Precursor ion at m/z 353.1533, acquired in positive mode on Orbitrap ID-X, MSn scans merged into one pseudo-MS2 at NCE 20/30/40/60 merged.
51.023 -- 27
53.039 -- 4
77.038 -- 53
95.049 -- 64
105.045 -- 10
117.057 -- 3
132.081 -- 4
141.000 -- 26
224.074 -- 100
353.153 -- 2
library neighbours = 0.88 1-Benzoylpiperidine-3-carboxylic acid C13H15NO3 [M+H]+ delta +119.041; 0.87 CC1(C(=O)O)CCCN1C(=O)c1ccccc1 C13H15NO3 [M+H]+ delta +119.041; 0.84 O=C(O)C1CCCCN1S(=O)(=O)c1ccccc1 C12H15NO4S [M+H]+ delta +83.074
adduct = [M+H]+
neutral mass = 352.1457
formula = C17H24N2O4S
smiles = O=C(NCC1CCCO1)C1CCCCN1S(=O)(=O)c1ccccc1
